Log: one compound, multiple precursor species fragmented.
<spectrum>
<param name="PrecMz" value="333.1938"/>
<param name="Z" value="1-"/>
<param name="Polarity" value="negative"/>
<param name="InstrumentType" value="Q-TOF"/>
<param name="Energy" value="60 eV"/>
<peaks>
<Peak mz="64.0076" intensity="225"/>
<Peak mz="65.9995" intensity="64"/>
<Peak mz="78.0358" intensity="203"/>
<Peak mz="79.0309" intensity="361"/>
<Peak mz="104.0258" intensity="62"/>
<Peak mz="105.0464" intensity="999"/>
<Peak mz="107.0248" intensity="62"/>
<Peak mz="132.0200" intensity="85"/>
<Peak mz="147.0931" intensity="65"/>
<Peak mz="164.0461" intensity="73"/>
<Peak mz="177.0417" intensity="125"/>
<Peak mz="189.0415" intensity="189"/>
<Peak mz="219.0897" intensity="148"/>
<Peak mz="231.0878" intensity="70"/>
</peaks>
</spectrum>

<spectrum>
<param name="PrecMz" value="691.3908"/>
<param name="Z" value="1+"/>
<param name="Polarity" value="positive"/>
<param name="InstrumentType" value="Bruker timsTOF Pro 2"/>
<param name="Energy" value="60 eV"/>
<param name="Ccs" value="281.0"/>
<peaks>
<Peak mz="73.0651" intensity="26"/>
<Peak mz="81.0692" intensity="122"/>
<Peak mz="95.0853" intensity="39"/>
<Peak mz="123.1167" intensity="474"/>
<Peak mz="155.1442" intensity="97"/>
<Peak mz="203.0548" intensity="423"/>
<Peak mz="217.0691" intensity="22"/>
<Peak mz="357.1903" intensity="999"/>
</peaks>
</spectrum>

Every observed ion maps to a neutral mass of 334.2011 from 333.1938 as [M-H]-; 334.2008 from 691.3908 as [2M+Na]+.
Formula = C17H26N4O3
Fragments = from the [M-H]- precursor, 219.0897 C10H11N4O2-, 189.0415 C8H5N4O2-, 177.0417 C7H5N4O2-, 164.0461 C7H6N3O2-, 132.0200 C6H2N3O-
Smiles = CCC1(CC)C(Nc2c(C#N)c(=O)n(C)c(=O)n2C)C(C)C1OC
